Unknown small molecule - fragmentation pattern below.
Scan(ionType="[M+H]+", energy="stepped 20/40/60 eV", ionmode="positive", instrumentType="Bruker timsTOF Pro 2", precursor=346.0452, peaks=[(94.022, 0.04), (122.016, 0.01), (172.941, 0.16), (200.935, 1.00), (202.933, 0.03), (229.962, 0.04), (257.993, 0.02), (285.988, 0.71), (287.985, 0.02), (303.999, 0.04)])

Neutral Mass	345.0376
Precursor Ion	C14H18BrFNO3+
Fragments	303.999 C11H12BrFNO3+; 285.988 C11H10BrFNO2+; 229.962 C8H6BrFNO+; 200.935 C7H3BrFO+; 172.941 C6H3BrF+; 94.022 C6H3F+
Neutral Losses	C3H6 (propene) to 303.999
Formula	C14H17BrFNO3
Rdbe	6
Groups	ester, amide, benzene ring, aryl fluoride, aryl bromide
Smiles	CC(C)OC(=O)C(C)CNC(=O)c1c(F)cccc1Br
Name	propan-2-yl 3-[(2-bromo-6-fluorophenyl)formamido]-2-methylpropanoate
